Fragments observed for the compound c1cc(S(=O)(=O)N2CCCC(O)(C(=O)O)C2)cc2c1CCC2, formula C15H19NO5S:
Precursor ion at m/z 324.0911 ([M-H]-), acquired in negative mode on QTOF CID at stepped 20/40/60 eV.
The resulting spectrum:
{79.981 [3] (H2NO2S-); 130.066 [6]; 132.081 [20]; 181.033 [4] (C9H9O2S-); 196.044 [100] (C9H10NO2S-); 280.101 [38] (C14H18NO3S-); 296.096 [2] (C14H18NO4S-); 324.091 [82] (C15H18NO5S-)}
CCS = 173.8
